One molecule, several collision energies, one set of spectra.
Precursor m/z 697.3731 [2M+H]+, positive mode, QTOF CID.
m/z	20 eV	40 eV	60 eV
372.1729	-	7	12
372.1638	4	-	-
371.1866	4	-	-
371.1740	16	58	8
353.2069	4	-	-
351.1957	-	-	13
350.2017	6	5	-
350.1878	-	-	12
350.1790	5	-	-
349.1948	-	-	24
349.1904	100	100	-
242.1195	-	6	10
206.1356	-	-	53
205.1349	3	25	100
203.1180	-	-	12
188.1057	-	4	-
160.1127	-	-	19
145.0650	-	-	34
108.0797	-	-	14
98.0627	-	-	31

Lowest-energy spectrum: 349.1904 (C22H25N2O2+) on top. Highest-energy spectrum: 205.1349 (C12H17N2O+) on top.
Deduce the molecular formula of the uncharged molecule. C22H24N2O2. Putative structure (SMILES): CN(C(=O)C1CCN(C(=O)C2CC2c2ccccc2)C1)c1ccccc1. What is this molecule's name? N-methyl-N-phenyl-1-(2-phenylcyclopropanecarbonyl)pyrrolidine-3-carboxamide.
